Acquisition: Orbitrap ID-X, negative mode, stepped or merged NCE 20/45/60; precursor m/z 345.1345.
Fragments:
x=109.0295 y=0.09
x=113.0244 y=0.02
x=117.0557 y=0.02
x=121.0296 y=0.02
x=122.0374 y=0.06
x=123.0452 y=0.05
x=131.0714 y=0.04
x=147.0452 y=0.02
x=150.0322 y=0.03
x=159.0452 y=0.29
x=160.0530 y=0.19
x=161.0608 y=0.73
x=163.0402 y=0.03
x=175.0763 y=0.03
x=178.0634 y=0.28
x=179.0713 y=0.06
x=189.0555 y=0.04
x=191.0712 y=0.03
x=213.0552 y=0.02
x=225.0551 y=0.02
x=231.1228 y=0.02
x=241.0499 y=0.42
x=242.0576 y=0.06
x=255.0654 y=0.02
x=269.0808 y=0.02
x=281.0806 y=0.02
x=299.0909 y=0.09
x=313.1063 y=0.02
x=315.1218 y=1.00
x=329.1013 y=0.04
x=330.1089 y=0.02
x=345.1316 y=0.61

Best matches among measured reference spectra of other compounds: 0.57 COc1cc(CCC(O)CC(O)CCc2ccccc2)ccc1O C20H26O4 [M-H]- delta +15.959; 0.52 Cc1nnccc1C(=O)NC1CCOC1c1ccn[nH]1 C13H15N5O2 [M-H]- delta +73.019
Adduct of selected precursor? [M-H]-
Provide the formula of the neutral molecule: C19H22O6
Key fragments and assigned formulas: 178.0634 C10H10O3-; 161.0608 C10H9O2-; 159.0452 C10H7O2-
Compound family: Lignans, neolignans and related compounds > Furanoid lignans > Tetrahydrofuran lignans
Biosynthesis-based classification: Shikimates and Phenylpropanoids / Lignans / Furanoid lignans
Detected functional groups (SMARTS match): phenol, alcohol, methoxy, benzene ring
2D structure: COc1cc(CC2COC(c3ccc(O)c(O)c3)C2CO)ccc1O
Name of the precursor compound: Taxiresinol
